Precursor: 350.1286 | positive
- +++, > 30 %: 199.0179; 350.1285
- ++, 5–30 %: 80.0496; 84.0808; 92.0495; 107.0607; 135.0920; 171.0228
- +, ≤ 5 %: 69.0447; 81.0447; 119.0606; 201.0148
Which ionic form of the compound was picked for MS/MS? [M+H]+. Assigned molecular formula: C15H19N5O3S. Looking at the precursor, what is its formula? C15H20N5O3S+. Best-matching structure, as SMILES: c1(C2CCCCN2C(=O)c2cc(S(N)(=O)=O)cnc2C)ncc[nH]1. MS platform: Bruker timsTOF Pro 2. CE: 20/40/60 eV combined. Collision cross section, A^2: 185.2.
